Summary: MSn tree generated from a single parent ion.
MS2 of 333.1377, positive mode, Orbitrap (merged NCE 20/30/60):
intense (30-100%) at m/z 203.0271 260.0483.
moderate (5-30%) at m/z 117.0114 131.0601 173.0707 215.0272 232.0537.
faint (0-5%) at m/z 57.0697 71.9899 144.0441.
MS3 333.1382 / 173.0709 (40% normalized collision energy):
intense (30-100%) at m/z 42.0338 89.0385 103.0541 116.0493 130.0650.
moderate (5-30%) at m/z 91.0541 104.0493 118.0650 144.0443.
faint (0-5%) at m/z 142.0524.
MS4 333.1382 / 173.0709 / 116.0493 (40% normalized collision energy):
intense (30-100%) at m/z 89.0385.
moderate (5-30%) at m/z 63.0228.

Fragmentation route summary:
C16H21N4O2S+, minus C6H12N2OS gives C10H9N2O+, minus C2H3NO gives C8H6N+
ADDUCT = [M+H]+
FORMULA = C16H20N4O2S
SMILES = CC(C)(C)NC(=O)CSc1nc(=O)c(-c2ccccc2)c(N)[nH]1
